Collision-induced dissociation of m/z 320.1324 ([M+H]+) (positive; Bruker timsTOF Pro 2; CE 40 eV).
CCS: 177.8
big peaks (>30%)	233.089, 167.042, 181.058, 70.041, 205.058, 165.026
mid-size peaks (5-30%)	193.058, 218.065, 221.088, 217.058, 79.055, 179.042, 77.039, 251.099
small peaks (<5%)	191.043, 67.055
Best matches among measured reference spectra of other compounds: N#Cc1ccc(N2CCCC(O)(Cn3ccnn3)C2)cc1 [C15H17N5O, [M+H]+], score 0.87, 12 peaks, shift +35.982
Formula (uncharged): C15H15F2N5O
Annotated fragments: 233.089 C13H11F2N2+, 205.058 C11H7F2N2+, 181.058 C9H7F2N2+, 167.042 C8H5F2N2+, 70.041 C2H4N3+
Detected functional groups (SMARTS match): alcohol, aniline nitrogen, nitrile, benzene ring, piperidine, aryl fluoride
Which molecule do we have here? 3,5-difluoro-4-{3-hydroxy-3-[(1H-1,2,3-triazol-1-yl)methyl]piperidin-1-yl}benzonitrile
Structural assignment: N#Cc1cc(F)c(N2CCCC(O)(Cn3ccnn3)C2)c(F)c1
